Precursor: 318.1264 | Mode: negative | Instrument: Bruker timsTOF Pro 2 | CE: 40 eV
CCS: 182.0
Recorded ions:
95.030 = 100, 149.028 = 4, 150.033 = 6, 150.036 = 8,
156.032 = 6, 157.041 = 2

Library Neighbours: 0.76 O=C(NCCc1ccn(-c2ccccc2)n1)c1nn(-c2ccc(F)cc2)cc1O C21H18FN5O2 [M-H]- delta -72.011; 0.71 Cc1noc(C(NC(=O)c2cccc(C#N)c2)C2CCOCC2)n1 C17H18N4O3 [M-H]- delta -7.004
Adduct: [M-H]-
Candidate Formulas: C16H18FN3O3 (+1.4 ppm), C11H22ClN7S (-2.9 ppm), C24H17N (-7.6 ppm), C12H14FN9O (+9.8 ppm); 44 CHNOPSFCl formulas within 10 ppm
Formula: C16H18FN3O3
Fragments: 156.032 C9H4N2O-, 95.030 C6H4F-
Groups: amide, alcohol, benzene ring, pyrazole, aryl fluoride
Smiles: O=C(NC1CCC(O)CC1)c1nn(-c2ccccc2F)cc1O
